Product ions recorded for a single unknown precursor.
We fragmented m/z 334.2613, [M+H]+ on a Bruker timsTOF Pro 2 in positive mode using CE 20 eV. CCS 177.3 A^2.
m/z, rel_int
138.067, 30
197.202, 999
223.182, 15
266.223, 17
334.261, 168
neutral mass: 333.2529
precursor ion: C18H32N5O+
fragments: 197.202 C12H25N2+
formula: C18H31N5O
rdbe: 6
groups: tertiary amine; urea; pyrazole
smiles: C1CCN(CC2CCCCC2)CCN1C(=O)NCCn1cccn1
